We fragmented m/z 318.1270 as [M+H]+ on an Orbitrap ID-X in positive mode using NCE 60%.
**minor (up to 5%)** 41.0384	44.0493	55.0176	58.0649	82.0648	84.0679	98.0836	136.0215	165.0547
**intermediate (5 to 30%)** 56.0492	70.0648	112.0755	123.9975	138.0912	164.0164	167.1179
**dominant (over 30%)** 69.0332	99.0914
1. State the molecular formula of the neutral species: C16H19N3O2S
2. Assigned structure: O=C(C1CC1)N1CCN(Cc2nc(-c3ccco3)cs2)CC1
